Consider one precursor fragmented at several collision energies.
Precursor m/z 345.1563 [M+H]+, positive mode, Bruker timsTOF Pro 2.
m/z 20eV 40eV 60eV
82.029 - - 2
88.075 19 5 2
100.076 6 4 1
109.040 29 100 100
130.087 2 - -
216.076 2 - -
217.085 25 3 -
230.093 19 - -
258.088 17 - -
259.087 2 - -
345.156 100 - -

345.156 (C17H21N4O4+) is most intense at low collision energy but is overtaken by 109.040 (C5H5N2O+) at high collision energy.
1. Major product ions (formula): 258.088 C13H12N3O3+; 230.093 C12H12N3O2+; 109.040 C5H5N2O+; 88.075 C4H10NO+
2. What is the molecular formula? C17H20N4O4
3. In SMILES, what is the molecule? Cn1cc(C(=O)Nc2ccc(OCC(=O)N3CCOCC3)cc2)cn1
4. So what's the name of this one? 1-methyl-N-{4-[2-(morpholin-4-yl)-2-oxoethoxy]phenyl}-1H-pyrazole-4-carboxamide
